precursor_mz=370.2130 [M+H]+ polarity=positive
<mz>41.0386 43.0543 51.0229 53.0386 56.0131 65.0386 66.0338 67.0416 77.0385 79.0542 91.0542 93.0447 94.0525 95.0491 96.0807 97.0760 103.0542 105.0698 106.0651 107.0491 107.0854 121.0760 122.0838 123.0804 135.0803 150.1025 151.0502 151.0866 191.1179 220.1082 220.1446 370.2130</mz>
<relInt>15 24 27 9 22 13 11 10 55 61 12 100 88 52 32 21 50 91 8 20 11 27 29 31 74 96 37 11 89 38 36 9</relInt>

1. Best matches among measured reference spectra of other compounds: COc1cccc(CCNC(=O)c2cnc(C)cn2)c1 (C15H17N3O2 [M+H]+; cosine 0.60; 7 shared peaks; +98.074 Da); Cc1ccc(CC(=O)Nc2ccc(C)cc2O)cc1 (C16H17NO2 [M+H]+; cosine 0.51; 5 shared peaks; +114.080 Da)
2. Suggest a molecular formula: C21H27N3O3
3. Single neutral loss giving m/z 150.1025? C13H16O3
4. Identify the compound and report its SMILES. Cc1ccc(C)c(OCC(=O)N2CCC3CCC32c2nnc(C(C)C)o2)c1
5. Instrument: Orbitrap ID-X, MSn scans merged into one pseudo-MS2
6. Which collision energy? NCE 20/30/40/60 merged
